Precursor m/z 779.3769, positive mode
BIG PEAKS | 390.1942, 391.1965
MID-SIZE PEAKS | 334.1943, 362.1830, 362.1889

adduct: [2M+H]+
neutral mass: 389.1863
formula: C19H24FN5O3
instrument: Bruker timsTOF Pro 2
collision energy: 20 eV
ccs: 272.7
